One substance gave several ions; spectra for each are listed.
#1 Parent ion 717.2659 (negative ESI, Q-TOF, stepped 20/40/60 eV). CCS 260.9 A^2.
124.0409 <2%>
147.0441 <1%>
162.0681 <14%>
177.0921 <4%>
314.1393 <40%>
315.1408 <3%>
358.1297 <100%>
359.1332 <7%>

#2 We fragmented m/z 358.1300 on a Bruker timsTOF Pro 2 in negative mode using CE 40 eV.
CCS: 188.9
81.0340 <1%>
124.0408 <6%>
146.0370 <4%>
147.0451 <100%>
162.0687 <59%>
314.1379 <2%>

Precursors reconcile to 359.1366 from 717.2659 as [2M-H]-; 359.1373 from 358.1300 as [M-H]-.
1. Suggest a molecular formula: C19H21NO6
2. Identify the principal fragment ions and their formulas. from the [M-H]- precursor, 162.0687 C10H10O2-, 147.0451 C9H7O2-, 146.0370 C9H6O2-, 124.0408 C6H6NO2-
3. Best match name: 2-[6,7-dimethoxy-2-(2-methylfuran-3-carbonyl)-1,2,3,4-tetrahydroisoquinolin-1-yl]acetic acid
4. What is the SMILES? COc1cc2c(cc1OC)C(CC(=O)O)N(C(=O)c1ccoc1C)CC2
